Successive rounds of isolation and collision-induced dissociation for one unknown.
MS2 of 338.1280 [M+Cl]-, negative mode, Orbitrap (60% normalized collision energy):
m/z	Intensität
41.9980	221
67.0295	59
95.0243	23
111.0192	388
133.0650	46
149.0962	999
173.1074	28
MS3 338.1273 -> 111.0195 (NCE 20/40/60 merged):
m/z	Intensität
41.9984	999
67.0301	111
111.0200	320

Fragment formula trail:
C16H21ClN3O3- -(C12H18ClNO)-> C4H3N2O2-
Based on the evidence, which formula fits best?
C16H21N3O3
Identify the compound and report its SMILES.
Cc1nonc1NC(=O)C(C)Oc1ccc(C(C)(C)C)cc1
Which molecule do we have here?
2-(4-tert-butylphenoxy)-N-(4-methyl-1,2,5-oxadiazol-3-yl)propanamide
